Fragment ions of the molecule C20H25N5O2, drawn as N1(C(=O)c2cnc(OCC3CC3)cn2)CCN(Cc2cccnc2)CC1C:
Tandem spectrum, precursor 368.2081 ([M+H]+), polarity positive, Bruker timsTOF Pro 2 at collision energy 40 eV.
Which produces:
92.050 [28]
94.067 [100]
95.025 [22]
98.084 [19]
123.020 [43]
166.062 [35]
177.066 [24]
221.104 [29]
